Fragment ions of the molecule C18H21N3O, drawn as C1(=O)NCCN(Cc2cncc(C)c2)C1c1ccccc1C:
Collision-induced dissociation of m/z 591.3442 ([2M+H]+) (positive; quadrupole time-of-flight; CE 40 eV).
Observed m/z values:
#m/z,Relative intensity,annotation
296.1787,100,
108.0812,62,C7H10N+
204.1147,7,C11H14N3O+
109.0763,5,
268.1790,4,C17H22N3+
189.1033,3,C11H13N2O+
Collision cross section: 245.8
